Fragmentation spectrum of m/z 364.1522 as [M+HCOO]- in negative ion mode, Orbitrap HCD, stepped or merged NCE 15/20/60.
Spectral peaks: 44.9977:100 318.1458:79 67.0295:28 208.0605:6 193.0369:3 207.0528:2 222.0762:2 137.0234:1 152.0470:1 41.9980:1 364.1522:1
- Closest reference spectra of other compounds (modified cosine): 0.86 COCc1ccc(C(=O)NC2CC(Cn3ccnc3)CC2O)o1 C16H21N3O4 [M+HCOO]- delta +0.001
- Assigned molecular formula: C16H21N3O4
- DBE: 8
- Canonical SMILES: COc1cc(C(=O)NCCCn2ccnc2)cc(OC)c1OC
